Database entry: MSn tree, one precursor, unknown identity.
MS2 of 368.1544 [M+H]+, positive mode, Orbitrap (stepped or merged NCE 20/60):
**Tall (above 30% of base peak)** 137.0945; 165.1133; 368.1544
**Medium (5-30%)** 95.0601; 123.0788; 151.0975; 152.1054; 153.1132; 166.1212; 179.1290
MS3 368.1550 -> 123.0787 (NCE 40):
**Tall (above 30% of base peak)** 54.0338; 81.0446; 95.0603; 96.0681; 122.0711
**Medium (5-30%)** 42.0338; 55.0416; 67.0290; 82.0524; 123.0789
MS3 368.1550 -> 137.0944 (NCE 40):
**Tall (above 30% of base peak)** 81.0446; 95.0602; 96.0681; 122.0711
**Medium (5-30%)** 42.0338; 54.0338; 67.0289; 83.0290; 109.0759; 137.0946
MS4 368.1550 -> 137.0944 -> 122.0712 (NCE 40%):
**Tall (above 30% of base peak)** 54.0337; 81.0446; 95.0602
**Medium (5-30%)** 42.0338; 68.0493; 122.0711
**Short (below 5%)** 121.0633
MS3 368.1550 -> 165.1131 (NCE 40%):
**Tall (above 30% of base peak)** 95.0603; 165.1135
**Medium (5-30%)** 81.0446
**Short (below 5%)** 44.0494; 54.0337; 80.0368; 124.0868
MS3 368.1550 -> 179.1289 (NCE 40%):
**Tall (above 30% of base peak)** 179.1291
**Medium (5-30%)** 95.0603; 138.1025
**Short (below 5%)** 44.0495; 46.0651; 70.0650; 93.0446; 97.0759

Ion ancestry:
C16H23FN5O2S+ -(C10H14FN2O2S)-> C6H9N3+
C16H23FN5O2S+ -(C9H12FN2O2S)-> C7H11N3+ -(CH3)-> C6H8N3+
C16H23FN5O2S+ -(C8H10FNO2S)-> C8H13N4+
C16H23FN5O2S+ -(C7H8FNO2S)-> C9H15N4+
{"formula": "C16H22FN5O2S", "smiles": "Cc1nc(NCCNS(=O)(=O)c2cc(F)ccc2C)cc(N(C)C)n1"}
